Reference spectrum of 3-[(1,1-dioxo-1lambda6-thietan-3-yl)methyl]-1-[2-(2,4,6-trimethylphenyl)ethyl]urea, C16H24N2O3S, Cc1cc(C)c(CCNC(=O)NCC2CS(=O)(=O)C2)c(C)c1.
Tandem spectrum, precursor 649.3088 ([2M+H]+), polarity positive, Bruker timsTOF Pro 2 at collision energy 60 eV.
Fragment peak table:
      m/z rel. int. assignment
  119.017        12  C4H7O2S+
  136.043        45 C4H10NO2S+
  147.117       100   C11H15+
  190.124         7 C12H16NO+
Collision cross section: 245.8
